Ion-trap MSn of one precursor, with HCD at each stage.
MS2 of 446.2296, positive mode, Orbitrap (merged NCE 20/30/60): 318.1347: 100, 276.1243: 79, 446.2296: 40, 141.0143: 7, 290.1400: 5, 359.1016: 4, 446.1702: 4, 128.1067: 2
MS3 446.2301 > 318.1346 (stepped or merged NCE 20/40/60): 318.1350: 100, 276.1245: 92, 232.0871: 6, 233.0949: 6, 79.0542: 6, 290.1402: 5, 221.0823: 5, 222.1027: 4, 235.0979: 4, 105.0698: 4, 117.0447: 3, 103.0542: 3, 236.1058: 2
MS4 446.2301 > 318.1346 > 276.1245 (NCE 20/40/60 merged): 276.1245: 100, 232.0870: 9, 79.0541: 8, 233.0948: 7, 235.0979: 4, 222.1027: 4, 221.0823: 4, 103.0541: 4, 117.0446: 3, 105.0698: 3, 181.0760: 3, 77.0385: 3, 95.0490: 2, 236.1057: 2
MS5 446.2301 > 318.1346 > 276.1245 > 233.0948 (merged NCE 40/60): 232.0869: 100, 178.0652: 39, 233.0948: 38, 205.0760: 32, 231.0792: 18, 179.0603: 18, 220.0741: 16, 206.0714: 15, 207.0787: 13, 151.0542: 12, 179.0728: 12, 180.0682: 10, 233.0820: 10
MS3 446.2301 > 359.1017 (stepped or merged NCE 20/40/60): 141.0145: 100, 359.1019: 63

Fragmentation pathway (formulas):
C24H28N7O2+ -(C6H12N2O)-> C18H16N5O+ -(C2H2O)-> C16H14N5+ -(CH3N2)-> C15H11N3+
1. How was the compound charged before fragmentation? [M+H]+
2. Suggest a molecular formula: C24H27N7O2
3. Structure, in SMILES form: C1CC(C(N)=O)CCN1C(=O)CCc1nnc2c3cc(-c4cc(C)ccc4C)nn3ccn12
